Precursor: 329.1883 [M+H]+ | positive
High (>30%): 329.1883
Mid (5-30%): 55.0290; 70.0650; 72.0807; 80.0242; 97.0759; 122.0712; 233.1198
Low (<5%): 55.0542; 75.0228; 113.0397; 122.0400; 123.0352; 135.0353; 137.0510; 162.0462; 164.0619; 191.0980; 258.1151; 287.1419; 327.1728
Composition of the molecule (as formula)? C17H21FN6. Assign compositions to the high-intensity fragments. 72.0807 C4H10N+, 70.0650 C4H8N+, 55.0542 C4H7+. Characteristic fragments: 70.0650 = pyrrolinium (proline/pyrrolidine immonium). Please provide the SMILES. Fc1ccc(Nc2nc(N3CCCC3)nc(N3CCCC3)n2)cc1. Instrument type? Orbitrap ID-X, MSn scans merged into one pseudo-MS2. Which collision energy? merged NCE 20/40/60.
